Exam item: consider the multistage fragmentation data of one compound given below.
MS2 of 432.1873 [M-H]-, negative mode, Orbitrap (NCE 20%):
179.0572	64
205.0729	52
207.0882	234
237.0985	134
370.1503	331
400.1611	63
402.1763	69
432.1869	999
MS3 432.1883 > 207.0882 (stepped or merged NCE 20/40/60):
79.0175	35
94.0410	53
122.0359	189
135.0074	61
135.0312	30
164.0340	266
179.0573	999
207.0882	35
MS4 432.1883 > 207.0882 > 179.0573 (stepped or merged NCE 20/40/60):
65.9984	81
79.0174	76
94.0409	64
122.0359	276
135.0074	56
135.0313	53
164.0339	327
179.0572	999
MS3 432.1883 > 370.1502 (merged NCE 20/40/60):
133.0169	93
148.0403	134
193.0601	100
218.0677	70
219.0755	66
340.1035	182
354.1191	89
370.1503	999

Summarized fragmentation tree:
C20H26N5O6- -(C11H15NO4)-> C9H11N4O2- -(C2H4)-> C7H7N4O2-
C20H26N5O6- -(C2H6O2)-> C18H20N5O4-
formula: C20H27N5O6
smiles: COCCn1c(NC(CO)c2ccc(OC)c(OC)c2)nc2c1c(=O)n(C)c(=O)n2C
name: Sdz mks 492
